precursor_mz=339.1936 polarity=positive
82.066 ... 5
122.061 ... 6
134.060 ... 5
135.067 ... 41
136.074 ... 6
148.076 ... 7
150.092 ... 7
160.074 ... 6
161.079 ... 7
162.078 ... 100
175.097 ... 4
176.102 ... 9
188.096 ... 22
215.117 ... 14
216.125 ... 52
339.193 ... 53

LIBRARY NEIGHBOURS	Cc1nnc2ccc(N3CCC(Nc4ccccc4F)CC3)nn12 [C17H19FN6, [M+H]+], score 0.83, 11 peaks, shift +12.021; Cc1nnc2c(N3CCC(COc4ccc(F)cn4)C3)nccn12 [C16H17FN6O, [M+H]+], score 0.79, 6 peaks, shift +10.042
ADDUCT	[M+H]+
FORMULA	C18H22N6O
FRAGMENTS	216.125 C11H14N5+; 162.078 C7H8N5+; 135.067 C6H7N4+
SMILES	COc1cccc(NC2CCN(c3ccc4nnc(C)n4n3)CC2)c1
INSTRUMENT	Bruker timsTOF Pro 2
COLLISION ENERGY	40 eV
CCS	190.8
